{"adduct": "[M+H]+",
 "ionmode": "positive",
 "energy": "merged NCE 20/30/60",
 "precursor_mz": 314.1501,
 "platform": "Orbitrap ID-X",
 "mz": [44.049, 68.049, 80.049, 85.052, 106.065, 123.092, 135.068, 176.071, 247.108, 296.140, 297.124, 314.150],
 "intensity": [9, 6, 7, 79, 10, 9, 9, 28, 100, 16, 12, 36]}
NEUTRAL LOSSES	H3N (ammonia) to 297.124; H2O (water) to 296.140
FORMULA	C17H19N3O3
GROUPS	amide, lactam, benzene ring
SMILES	O=C(COc1ccc2c(c1)NC(=O)CC2)NCCn1cccc1
